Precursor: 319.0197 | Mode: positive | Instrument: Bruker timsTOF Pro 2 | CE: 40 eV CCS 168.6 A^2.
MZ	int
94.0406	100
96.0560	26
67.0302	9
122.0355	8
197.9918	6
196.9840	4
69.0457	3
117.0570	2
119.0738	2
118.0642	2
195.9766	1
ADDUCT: [M+H]+
FORMULA: C13H11BrN4O
SMILES: c1(N)nccnc1C(=O)N1CCc2cc(Br)ccc21
